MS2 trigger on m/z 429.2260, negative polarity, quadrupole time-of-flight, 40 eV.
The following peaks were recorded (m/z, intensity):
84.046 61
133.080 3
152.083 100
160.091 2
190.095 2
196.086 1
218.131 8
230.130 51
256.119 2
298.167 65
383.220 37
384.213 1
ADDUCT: [M+HCOO]-
NEUTRAL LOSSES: CH2O2 (formic acid from the adduct) to 383.220
FORMULA: C20H28N6O2
GROUPS: amide; pyrrolidine; imidazole; pyrazole
SMILES: CCc1nn(C)cc1C(=O)N1CC(CNC(=O)C2CC2)C(c2cncn2C)C1
